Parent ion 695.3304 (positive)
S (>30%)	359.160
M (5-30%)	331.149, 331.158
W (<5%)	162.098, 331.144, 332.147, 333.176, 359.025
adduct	[2M+Na]+
formula	C18H20N6O
fragments	359.160 C18H20N6NaO+
rdbe	12
smiles	CCN(C)c1ccc(C(=O)Nc2cc(-n3cnnn3)ccc2C)cc1
instrument	Bruker timsTOF Pro 2
collision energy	40 eV
ccs	275.6
